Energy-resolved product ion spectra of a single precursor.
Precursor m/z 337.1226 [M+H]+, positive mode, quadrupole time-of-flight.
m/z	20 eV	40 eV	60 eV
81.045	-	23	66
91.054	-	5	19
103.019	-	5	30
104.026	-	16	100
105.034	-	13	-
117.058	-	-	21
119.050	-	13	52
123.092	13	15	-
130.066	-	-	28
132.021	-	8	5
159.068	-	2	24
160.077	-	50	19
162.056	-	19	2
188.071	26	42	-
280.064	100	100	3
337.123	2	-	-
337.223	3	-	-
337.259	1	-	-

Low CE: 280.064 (C13H14NO4S+) most intense. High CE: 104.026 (C7H4O+) most intense.
Fragments	280.064 C13H14NO4S+; 188.071 C11H10NO2+; 162.056 C9H8NO2+; 160.077 C10H10NO+; 159.068 C10H9NO+; 130.066 C9H8N+; 119.050 C8H7O+; 117.058 C8H7N+
Formula	C16H20N2O4S
Smiles	O=C(c1ccc(C(=O)NC2CC2)cc1)N(C)C1CCS(=O)(=O)C1
Name	N4-cyclopropyl-N1-(1,1-dioxo-1lambda6-thiolan-3-yl)-N1-methylbenzene-1,4-dicarboxamide
